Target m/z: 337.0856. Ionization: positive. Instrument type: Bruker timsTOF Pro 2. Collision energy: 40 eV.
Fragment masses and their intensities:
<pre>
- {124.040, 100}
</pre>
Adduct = [M+H]+
Candidate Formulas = C15H16N2O5S (+1.0 ppm), C11H19ClF2O7 (-1.2 ppm), C8H11ClF2N10O (+2.8 ppm); 102 CHNOPSFCl formulas within 10 ppm
Formula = C15H16N2O5S
Fragments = 124.040 C6H6NO2+
Smiles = CCc1ocnc1C(=O)N1CCOc2ccc(S(C)(=O)=O)cc21
